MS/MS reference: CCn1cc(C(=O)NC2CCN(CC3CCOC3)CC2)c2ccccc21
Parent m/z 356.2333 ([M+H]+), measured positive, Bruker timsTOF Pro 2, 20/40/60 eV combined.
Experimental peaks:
M/Z          Int.         Ion
116.0500     6            C8H6N+
129.0576     2            C9H7N+
144.0450     16           C9H6NO+
144.0815     2            C10H10N+
172.0764     100          C11H10NO+
356.2342     26           C21H30N3O2+
